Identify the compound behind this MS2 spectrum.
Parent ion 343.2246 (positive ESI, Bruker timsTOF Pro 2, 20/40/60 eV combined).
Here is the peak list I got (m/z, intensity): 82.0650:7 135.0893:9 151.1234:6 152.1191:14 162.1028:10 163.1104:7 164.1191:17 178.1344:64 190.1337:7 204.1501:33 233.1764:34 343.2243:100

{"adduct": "[M+H]+", "formula": "C18H26N6O", "smiles": "Cc1cc(N2CCN(Cc3noc(C4CC4)n3)CC2)nc(C(C)C)n1"}
